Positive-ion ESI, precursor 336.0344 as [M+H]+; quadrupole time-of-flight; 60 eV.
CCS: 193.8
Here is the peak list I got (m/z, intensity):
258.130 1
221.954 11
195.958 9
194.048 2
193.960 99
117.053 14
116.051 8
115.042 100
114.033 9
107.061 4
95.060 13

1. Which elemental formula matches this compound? C14H14BrN3O2
2. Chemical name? 4-[(3S)-3-aminopyrrolidine-1-carbonyl]-6-bromoquinolin-2-ol
3. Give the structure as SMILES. c12cc(Br)ccc1nc(O)cc2C(=O)N1CCC(N)C1
